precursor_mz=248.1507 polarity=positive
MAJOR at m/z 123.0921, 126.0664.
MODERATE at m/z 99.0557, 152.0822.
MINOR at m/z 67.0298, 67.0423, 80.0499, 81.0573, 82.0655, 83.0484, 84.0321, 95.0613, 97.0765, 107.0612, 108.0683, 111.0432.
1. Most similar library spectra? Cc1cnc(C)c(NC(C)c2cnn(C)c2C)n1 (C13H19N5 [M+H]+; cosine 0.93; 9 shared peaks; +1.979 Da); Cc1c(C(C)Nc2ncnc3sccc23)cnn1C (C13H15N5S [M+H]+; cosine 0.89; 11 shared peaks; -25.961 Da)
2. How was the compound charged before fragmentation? [M+H]+
3. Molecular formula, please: C12H17N5O
4. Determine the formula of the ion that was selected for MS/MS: C12H18N5O+
5. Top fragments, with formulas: 152.0822 C7H10N3O+, 126.0664 C5H8N3O+, 123.0921 C7H11N2+
6. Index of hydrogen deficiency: 7
7. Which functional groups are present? methoxy, pyrazole, pyrimidine
8. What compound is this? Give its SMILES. COc1cc(NC(C)c2cn(C)nc2C)ncn1
9. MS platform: Bruker timsTOF Pro 2
10. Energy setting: stepped 20/40/60 eV
11. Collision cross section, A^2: 156.4
